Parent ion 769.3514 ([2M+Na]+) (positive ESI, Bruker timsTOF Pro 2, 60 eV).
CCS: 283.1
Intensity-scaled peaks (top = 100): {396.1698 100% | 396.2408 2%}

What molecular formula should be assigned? C20H24FN3O3. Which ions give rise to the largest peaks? 396.1698 C20H24FN3NaO3+.
